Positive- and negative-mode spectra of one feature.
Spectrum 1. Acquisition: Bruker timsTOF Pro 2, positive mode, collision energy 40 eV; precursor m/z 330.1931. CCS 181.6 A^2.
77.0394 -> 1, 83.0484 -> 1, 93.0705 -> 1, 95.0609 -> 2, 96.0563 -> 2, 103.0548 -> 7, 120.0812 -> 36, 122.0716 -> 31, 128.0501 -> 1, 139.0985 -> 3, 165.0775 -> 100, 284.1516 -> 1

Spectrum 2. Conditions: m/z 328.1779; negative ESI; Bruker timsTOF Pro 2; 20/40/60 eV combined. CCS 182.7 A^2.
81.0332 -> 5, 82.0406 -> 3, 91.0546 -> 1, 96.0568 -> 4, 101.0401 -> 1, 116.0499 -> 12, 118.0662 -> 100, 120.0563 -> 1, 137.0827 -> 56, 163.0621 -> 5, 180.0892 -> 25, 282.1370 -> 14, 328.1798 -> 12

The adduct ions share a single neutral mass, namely 329.1858 from 330.1931 as [M+H]+; 329.1852 from 328.1779 as [M-H]-.
FORMULA	C17H23N5O2
FRAGMENTS	from the [M-H]- precursor, 282.1370 C15H16N5O-; 180.0892 C7H10N5O-; 137.0827 C6H9N4-; 118.0662 C8H8N-; 116.0499 C8H6N-
SMILES	c1nc2n(n1)CC(NC(=O)NCC(OCC)c1ccccc1)CC2
